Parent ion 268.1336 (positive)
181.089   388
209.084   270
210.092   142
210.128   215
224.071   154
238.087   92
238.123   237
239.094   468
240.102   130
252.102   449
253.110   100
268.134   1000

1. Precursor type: [M+H]+
2. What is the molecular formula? C17H17NO2
3. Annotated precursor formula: C17H18NO2+
4. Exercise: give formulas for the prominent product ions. 252.102 C16H14NO2+; 239.094 C15H13NO2+; 238.123 C16H16NO+; 224.071 C14H10NO2+; 210.128 C15H16N+; 210.092 C14H12NO+; 209.084 C14H11NO+; 181.089 C13H11N+
5. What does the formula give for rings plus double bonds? 10
6. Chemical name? HLY78
7. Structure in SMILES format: CCc1cccc2c1N(C)Cc1cc3c(cc1-2)OCO3
8. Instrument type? Orbitrap ID-X
9. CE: NCE 20/45/60 merged
